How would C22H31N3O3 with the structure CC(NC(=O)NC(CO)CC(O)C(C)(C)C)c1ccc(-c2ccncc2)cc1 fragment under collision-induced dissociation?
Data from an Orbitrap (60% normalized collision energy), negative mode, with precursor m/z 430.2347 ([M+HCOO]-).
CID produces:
peakList = {
    41.9981: (11, "CNO-"),
    44.9977: 100,
    56.0501: (4, "C3H6N-"),
    58.0294: (2, "C2H4NO-"),
    72.0450: (4, "C3H6NO-"),
    99.0810: (2, "C6H11O-"),
    140.1075: (3, "C8H14NO-"),
    142.1232: (17, "C8H16NO-"),
    154.0656: (16, "C11H8N-"),
    160.1337: (7, "C8H18NO2-")
}
